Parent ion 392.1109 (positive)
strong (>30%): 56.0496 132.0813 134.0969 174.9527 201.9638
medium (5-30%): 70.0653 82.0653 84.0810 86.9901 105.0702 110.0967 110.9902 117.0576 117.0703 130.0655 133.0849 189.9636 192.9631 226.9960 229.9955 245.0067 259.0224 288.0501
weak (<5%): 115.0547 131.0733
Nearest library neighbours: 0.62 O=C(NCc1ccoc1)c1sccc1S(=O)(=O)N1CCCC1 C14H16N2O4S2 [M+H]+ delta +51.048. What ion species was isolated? [M+H]+. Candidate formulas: C18H19ClFN5S (+0.6 ppm), C15H14FN7O5 (-1.1 ppm), C17H21Cl2F2N3O (+1.7 ppm), C18H21N3O3S2 (+3.0 ppm), C10H23ClN5O7P (+3.2 ppm); 71 CHNOPSFCl formulas within 5 ppm. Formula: C18H21N3O3S2. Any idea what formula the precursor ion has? C18H22N3O3S2+. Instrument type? Orbitrap ID-X. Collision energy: NCE 60%.
